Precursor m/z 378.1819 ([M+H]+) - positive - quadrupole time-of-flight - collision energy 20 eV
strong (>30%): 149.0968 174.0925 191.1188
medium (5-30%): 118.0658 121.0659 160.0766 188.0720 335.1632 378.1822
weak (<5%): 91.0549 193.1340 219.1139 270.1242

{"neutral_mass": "377.1739", "precursor_ion": "C22H24N3O3+", "fragments": "191.1188 C11H15N2O+, 160.0766 C10H10NO+, 149.0968 C10H13O+", "formula": "C22H23N3O3", "rdbe": "13", "groups": "amide; methoxy; benzene ring", "name": "1-[(2S)-2-{3-[2-(2-methoxyphenyl)propan-2-yl]-1,2,4-oxadiazol-5-yl}-2,3-dihydro-1H-indol-1-yl]ethan-1-one", "smiles": "COc1ccccc1C(C)(C)c1noc(C2Cc3ccccc3N2C(C)=O)n1"}
